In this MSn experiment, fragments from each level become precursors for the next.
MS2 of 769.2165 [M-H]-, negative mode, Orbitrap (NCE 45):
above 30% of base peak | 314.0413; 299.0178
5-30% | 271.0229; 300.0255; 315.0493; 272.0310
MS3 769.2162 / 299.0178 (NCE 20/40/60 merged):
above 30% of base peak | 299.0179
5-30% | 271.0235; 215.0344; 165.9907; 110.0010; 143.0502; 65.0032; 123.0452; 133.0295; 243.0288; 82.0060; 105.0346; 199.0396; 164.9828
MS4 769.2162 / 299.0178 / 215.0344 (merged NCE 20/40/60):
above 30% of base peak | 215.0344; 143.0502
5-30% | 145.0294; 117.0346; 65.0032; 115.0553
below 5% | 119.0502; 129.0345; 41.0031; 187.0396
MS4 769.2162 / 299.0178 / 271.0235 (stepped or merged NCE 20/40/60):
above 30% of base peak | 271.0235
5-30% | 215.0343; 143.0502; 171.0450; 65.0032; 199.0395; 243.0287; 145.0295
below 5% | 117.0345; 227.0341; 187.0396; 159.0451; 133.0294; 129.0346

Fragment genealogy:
C34H41O20-, minus C19H34O13 gives C15H7O7-, minus CO gives C14H7O6-
1. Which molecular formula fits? C34H42O20
2. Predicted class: Phenylpropanoids and polyketides > Flavonoids > Flavonoid glycosides
3. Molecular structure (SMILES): COc1c(O)cc2oc(-c3ccc(O)cc3)c(OC3OC(COC4OC(C)C(O)C(O)C4O)C(O)C(O)C3OC3OC(C)C(O)C(O)C3O)c(=O)c2c1O
